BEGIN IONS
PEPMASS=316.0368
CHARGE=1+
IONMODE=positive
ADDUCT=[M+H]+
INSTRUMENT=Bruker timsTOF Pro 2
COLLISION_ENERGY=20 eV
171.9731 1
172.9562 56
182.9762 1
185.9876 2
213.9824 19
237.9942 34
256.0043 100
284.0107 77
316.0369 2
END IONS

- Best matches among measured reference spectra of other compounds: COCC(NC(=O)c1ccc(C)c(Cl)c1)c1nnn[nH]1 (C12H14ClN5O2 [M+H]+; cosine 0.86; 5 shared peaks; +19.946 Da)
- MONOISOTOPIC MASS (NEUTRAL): 315.0290
- Top-ranked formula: C11H11Cl2N5O2
- SMILES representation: COCC(NC(=O)c1cc(Cl)cc(Cl)c1)c1nnn[nH]1
- What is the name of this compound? 3,5-dichloro-N-[2-methoxy-1-(1H-1,2,3,4-tetrazol-5-yl)ethyl]benzamide
